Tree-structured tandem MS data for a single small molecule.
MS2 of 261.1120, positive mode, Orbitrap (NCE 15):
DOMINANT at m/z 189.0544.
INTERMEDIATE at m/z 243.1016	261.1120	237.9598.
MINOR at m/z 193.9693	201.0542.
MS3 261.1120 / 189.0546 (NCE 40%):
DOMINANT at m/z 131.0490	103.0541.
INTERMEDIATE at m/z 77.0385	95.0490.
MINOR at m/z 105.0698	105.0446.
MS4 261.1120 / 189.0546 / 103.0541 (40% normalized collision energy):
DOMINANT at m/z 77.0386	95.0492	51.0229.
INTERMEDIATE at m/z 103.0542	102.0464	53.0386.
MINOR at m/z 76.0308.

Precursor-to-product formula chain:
C15H17O4+, minus C4H8O gives C11H9O3+, minus C3H2O3 gives C8H7+
ADDUCT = [M+H]+
FORMULA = C15H16O4
CLASS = Phenylpropanoids and polyketides / Coumarins and derivatives
SMILES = COc1ccc2ccc(=O)oc2c1CC(=O)C(C)C
NAME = Isomeranzin
